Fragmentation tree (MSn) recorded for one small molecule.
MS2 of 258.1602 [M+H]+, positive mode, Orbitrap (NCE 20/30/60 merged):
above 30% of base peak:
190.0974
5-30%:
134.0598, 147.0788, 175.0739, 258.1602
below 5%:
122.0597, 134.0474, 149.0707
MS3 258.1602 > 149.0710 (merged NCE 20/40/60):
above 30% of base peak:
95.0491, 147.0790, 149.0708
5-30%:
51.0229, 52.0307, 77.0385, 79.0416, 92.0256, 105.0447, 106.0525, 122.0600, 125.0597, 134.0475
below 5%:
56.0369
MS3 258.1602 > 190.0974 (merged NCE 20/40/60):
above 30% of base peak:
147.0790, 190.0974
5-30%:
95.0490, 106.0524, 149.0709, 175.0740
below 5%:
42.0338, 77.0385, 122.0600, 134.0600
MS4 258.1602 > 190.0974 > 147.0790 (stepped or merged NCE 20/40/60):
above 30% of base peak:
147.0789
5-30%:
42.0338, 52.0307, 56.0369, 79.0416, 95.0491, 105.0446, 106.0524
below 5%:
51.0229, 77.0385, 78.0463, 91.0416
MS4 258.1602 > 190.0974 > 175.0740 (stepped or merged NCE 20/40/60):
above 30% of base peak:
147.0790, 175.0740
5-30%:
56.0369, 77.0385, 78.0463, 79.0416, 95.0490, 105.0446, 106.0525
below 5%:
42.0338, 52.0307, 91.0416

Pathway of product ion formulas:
C15H20N3O+ -(C5H8)-> C10H12N3O+ -(C2H3O)-> C8H9N3+
C15H20N3O+ -(C5H8)-> C10H12N3O+ -(CH3)-> C9H9N3O+
Determine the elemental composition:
C15H19N3O
Assigned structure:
c1cc(OC)ccc1-c1nc(C)nn1C1CCCC1
